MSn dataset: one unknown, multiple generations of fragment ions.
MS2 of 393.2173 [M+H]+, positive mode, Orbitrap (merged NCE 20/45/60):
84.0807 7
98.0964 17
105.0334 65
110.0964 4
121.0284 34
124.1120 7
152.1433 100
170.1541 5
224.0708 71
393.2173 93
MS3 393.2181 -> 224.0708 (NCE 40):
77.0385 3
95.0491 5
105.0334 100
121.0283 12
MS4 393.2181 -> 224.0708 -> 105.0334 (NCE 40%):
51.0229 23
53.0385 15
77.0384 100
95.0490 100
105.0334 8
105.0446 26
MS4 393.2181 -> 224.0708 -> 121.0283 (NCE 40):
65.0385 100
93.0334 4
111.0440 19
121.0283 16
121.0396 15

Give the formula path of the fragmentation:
C24H29N2O3+ -(C10H19NO)-> C14H10NO2+ -(C7H5NO)-> C7H5O+
C24H29N2O3+ -(C10H19NO)-> C14H10NO2+ -(C7H5N)-> C7H5O2+
Anyone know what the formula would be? C24H28N2O3. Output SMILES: O=C(Nc1ccc(C(=O)OCC2CCCN3CCCCC23)cc1)c1ccccc1.
